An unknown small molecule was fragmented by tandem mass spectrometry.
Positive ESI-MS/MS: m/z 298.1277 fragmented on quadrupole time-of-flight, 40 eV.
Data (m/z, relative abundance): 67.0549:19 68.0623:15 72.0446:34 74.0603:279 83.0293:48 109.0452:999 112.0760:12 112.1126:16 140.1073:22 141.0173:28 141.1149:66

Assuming [M+H]+, what neutral mass results? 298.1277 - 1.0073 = 297.1204 Da.
24 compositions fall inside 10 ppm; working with C15H20FNO2S (+1.8 ppm; RDBE 6).
Product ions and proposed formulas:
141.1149 C8H15NO+, loss of C7H6FOS
109.0452 C7H6F+, loss of C8H15NO2S; fluorobenzyl
74.0603 C3H8NO+, loss of C12H13FOS
72.0446 C3H6NO+, loss of C12H15FOS
Candidate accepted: CC(C(=O)NC1CCCC1)S(=O)Cc1ccccc1F, C15H20FNO2S.
